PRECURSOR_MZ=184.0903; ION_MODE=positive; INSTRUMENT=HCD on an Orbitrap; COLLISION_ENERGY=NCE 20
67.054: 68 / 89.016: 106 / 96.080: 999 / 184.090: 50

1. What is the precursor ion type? [M+H]+
2. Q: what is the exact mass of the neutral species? 183.0830
3. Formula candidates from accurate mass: C8H13N3S (0.0 ppm), C7H15ClFNO (+2.2 ppm), C6H15FNO2P (+3.2 ppm)
4. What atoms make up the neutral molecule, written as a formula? C8H13N3S
5. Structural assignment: C#CC(C)(C)N1CNC(=S)NC1
